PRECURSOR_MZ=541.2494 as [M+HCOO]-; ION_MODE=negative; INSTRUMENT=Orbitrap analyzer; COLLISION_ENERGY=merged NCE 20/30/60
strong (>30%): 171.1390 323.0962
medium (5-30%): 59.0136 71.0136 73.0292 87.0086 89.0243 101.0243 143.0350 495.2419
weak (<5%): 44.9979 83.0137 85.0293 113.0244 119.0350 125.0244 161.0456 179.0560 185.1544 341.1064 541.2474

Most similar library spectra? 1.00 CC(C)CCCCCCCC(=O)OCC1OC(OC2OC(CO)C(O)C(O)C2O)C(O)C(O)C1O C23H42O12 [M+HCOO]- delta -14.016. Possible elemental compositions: C19H37F5N4O3S (+1.1 ppm), C22H40O12 (-1.6 ppm), C27H39ClF2N2S (+4.3 ppm); 103 CHNOPSFCl formulas within 5 ppm. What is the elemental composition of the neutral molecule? C22H40O12. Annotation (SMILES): CC(C)CCCCCCC(=O)OCC1OC(OC2OC(CO)C(O)C(O)C2O)C(O)C(O)C1O.
